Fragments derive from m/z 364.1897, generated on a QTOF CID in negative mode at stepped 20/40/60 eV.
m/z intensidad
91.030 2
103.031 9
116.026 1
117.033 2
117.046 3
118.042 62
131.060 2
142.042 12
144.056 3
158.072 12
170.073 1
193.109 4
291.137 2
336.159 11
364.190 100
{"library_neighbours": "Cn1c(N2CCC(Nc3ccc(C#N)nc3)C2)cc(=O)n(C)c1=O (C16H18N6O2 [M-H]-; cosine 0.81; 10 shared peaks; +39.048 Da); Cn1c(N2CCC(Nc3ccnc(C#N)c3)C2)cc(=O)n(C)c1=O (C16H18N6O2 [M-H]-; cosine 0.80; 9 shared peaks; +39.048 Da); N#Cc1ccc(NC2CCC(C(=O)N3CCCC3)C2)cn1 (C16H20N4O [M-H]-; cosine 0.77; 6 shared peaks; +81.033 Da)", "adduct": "[M-H]-", "neutral_mass": "365.1964", "formula": "C19H23N7O", "neutral_losses": "C2H4 (ethylene) to 336.159", "smiles": "Cc1nc(C(=O)N(C)C)nc(N2CCC(Nc3ccnc(C#N)c3)C2)c1C"}
